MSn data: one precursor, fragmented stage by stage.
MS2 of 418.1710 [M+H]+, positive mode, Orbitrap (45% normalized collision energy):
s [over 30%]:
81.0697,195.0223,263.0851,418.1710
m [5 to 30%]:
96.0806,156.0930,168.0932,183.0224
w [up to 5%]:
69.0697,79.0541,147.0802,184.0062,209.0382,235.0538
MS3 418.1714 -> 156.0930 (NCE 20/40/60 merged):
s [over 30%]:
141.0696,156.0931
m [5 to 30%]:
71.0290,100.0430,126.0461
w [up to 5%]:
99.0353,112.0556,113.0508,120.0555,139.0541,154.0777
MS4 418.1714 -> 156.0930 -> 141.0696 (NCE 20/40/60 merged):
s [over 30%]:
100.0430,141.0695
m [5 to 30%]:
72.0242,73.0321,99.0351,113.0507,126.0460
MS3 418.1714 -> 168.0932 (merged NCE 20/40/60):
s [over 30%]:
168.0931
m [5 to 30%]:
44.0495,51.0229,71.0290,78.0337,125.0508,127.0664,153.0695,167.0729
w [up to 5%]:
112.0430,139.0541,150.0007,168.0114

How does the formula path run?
C20H25FN5O2S+ -(C13H14N2O2S)-> C7H11FN3+ -(CH3)-> C6H8FN3+
C20H25FN5O2S+ -(C12H14N2O2S)-> C8H11FN3+
What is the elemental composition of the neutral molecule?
C20H24FN5O2S
Connectivity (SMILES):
CCc1ncnc(N(C)CC2CCN(C3=NS(=O)(=O)c4ccccc43)CC2)c1F
